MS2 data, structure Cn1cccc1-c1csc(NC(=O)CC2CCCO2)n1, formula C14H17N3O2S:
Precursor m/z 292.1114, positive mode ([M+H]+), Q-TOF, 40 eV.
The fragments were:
Peak m/z	71.0492	94.0653	97.0104	121.0763	126.0375	138.0377	153.0487	163.0328	165.0355	179.0281	180.0598	191.0152	206.0390	208.0351
RA	12.4	12.0	2.3	3.8	2.6	31.8	16.4	3.9	2.8	4.6	100.0	3.1	36.4	2.4
label	C4H7O+	C6H8N+	-	-	-	-	C7H9N2S+	C8H7N2S+	-	C8H7N2OS+	C8H10N3S+	-	C9H8N3OS+	-
